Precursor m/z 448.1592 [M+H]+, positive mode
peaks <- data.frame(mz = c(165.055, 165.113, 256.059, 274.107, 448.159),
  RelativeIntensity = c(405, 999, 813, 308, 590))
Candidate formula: C24H22FN5OS
Peak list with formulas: 274.107 C16H12N5+, 256.059 C15H11FNS+, 165.113 C8H13N4+
How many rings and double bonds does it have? 16
Any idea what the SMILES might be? O=C(Cc1c(Sc2cccc(F)c2)[nH]c2ccccc12)N1CCN(c2ncccn2)CC1
Name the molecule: 2-{2-[(3-FLUOROPHENYL)SULFANYL]-1H-INDOL-3-YL}-1-[4-(PYRIMIDIN-2-YL)PIPERAZIN-1-YL]ETHAN-1-ONE
Instrument: Orbitrap ID-X
Collision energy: NCE 20
